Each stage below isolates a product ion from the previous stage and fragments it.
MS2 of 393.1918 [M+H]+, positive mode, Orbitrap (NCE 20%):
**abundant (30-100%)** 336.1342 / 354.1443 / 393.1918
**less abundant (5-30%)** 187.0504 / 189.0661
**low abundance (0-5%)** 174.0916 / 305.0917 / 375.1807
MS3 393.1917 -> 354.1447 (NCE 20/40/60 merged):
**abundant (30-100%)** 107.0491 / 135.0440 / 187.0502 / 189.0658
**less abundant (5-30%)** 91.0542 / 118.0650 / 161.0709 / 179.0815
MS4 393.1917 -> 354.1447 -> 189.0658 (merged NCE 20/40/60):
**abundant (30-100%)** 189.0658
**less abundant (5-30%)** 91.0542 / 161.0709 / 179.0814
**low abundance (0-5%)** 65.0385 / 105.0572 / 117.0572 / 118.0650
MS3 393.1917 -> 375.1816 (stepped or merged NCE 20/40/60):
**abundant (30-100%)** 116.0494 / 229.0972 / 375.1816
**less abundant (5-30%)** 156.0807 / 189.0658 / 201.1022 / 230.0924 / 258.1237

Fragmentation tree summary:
C22H25N4O3+ -(H2O)-> C22H23N4O2+
formula	C22H24N4O3
smiles	c1c(C(=O)N(C)Cc2ccc(C(=O)NC3CC3)cc2)cccc1N1CCNC1=O
